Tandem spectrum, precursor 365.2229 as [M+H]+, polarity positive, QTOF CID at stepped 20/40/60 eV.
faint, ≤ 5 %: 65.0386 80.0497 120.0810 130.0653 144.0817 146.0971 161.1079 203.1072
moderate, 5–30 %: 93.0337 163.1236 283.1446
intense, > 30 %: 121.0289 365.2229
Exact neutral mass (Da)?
364.2151
Molecular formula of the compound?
C23H28N2O2
Write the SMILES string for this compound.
O=C(c1ccc(OC2CCCCC2)cc1)N1CCC(c2ccncc2)CC1
